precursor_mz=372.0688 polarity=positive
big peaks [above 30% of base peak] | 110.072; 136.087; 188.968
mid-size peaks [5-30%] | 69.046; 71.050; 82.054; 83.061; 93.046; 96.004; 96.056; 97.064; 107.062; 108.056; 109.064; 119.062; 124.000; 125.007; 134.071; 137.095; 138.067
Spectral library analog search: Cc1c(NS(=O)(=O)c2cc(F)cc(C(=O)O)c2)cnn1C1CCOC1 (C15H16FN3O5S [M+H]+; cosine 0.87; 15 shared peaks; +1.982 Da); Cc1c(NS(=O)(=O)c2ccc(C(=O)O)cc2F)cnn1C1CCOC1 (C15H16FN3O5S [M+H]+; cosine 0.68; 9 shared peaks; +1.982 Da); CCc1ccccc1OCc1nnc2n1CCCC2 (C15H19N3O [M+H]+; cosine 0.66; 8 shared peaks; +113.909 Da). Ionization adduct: [M+H]+. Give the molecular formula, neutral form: C14H17N3O5S2. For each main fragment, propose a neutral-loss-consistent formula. 188.968 C6H5O3S2+, 136.087 C7H10N3+, 110.072 C5H8N3+. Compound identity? 5-methyl-4-{[5-methyl-1-(oxolan-3-yl)-1H-pyrazol-4-yl]sulfamoyl}thiophene-2-carboxylic acid. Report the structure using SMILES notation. Cc1sc(C(=O)O)cc1S(=O)(=O)Nc1cnn(C2CCOC2)c1C. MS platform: Bruker timsTOF Pro 2. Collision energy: 60 eV. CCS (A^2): 179.5.
